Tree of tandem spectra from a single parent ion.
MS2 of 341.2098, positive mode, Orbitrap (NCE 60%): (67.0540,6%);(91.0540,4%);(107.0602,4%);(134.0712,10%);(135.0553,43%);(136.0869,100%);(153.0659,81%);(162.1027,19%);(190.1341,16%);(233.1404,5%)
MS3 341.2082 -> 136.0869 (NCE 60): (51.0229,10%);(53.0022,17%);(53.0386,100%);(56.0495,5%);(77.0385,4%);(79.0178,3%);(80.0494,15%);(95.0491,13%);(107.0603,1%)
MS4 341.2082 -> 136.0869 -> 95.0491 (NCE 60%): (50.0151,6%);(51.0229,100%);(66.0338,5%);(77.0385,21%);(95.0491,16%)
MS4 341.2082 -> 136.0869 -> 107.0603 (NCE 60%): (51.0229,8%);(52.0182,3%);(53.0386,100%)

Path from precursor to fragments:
C18H25N6O+ -(C11H15N3O)-> C7H10N3+ -(CH3N)-> C6H7N2+
ADDUCT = [M+H]+
FORMULA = C18H24N6O
SMILES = C1CCn2nc(C(=O)NC3CCN(c4cc(CC)ncn4)CC3)cc21
